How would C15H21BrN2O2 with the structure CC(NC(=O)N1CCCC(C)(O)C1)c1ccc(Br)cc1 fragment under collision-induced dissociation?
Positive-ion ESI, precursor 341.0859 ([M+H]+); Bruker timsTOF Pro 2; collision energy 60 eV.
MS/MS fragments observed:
{69.0696, 4%} [C5H9+] {70.0651, 25%} [C4H8N+] {77.0381, 4%} [C6H5+] {78.0463, 15%} [C6H6+] {79.0545, 2%} [C6H7+] {81.0702, 2%} [C6H9+] {82.0650, 3%} [C5H8N+] {83.0729, 4%} [C5H9N+] {96.0807, 2%} [C6H10N+] {98.0966, 77%} [C6H12N+] {103.0545, 15%} [C8H7+] {104.0622, 100%} [C8H8+] {182.9816, 7%} [C8H8Br+]
Ion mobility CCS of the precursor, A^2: 172.0
